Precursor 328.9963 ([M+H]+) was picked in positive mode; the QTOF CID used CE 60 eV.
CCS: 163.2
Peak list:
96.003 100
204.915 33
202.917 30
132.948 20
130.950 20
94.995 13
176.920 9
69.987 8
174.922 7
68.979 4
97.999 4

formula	C12H13BrN2O2S
smiles	Cc1cc(CN(C)C(=O)c2cc(Br)c(C)s2)no1
